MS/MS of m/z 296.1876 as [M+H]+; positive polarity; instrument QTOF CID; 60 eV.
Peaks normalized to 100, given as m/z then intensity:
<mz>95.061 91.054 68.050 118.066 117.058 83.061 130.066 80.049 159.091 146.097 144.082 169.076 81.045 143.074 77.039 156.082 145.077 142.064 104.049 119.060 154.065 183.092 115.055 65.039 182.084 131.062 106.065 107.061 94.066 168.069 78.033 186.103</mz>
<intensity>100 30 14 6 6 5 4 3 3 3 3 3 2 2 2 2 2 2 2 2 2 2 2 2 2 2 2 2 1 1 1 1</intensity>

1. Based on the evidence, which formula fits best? C17H21N5
2. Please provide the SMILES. CCc1c(NCc2cn(C)cn2)cnn1-c1ccccc1C
